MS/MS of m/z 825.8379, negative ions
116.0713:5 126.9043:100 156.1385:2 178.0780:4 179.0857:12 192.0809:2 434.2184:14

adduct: [M+Cl]-
formula: C18H24I3N3O8
name: iopromide
smiles: O=C(COC)Nc1c(I)c(C(=O)NCC(O)CO)c(I)c(C(=O)N(C)CC(O)CO)c1I
instrument: Orbitrap ID-X
collision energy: stepped or merged NCE 15/20/60
